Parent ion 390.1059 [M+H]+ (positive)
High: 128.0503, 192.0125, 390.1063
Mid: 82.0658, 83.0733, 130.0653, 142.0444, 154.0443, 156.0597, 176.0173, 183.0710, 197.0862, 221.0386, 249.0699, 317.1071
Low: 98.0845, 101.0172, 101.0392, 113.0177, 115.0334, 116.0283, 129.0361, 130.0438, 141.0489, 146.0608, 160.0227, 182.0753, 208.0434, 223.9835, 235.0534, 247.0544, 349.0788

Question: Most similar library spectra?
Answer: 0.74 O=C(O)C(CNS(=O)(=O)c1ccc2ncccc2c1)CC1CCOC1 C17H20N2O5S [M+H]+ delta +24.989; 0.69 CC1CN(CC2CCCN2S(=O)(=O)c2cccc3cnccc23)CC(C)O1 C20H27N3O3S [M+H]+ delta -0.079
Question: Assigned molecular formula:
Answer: C17H19N5O2S2
Question: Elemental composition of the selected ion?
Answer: C17H20N5O2S2+
Question: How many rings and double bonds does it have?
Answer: 11
Question: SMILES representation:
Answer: c1ccnc2c(S(=O)(=O)N3CCCN(c4nc(C)ns4)CC3)cccc12
Question: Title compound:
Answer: 8-{[4-(3-methyl-1,2,4-thiadiazol-5-yl)-1,4-diazepan-1-yl]sulfonyl}quinoline
Question: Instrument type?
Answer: Bruker timsTOF Pro 2
Question: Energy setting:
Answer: 40 eV
Question: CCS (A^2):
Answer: 180.2
